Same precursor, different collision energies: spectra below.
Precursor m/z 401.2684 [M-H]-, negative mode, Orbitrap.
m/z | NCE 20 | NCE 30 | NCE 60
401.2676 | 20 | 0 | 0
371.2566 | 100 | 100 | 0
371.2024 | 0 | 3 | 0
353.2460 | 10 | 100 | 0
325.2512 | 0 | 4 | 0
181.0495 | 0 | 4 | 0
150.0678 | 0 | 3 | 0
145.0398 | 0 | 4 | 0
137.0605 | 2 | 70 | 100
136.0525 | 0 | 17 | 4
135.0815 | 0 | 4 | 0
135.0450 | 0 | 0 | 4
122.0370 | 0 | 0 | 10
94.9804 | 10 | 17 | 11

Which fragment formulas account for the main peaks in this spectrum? 371.2566 C24H35O3-; 353.2460 C24H33O2-. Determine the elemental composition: C25H38O4. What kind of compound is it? Organooxygen compounds / Alcohols and polyols. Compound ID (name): Terpestacin. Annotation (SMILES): C1=C(C)CCC(O)C(C)=CCC2C(C(C)CO)=C(O)C(=O)C2(C)CC=C(C)CC1. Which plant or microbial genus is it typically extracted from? Arthrinium.
